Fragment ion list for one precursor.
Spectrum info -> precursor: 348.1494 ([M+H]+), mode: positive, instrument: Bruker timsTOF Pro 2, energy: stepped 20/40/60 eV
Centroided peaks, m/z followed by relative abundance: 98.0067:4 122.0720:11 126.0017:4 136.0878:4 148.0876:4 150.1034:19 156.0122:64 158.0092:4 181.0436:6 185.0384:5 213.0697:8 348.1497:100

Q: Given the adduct [M+H]+, what is the neutral mass? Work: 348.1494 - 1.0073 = 347.1421 Da.
Got 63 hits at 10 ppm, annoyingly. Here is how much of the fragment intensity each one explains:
C16H21N5O2S +1.5 ppm, 97%
C11H22ClN9S +4.0 ppm, 100%
C13H19F2N5O4 +4.6 ppm, 100%
C12H21N5O7 -5.7 ppm, 100%
NOTE: C16H21N5O2S and C12H21N5O7 tie on coverage -> reporting C16H21N5O2S (+1.5 ppm, RDBE 9)
Main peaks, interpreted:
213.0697 C9H13N2O2S+, loss of C7H9N3
181.0436 C8H9N2OS+, loss of C8H13N3O
156.0122 C6H6NO2S+, loss of C10H16N4
150.1034 C8H12N3+, loss of C8H10N2O2S
148.0876 C8H10N3+, loss of C8H12N2O2S
136.0878 C7H10N3+, loss of C9H12N2O2S
126.0017 C5H4NOS+, loss of C11H18N4O
122.0720 C6H8N3+, loss of C10H14N2O2S
98.0067 C4H4NS+, loss of C12H18N4O2
Parts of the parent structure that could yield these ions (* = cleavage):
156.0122 *C(=O)c1csc(COC)n1
126.0017 *c1csc(COC)n1
98.0067 *Cc1nc(*)cs1
Our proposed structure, COCc1nc(C(=O)N2CCCN(c3ccc(C)nn3)CC2)cs1, matches the formula C16H21N5O2S.
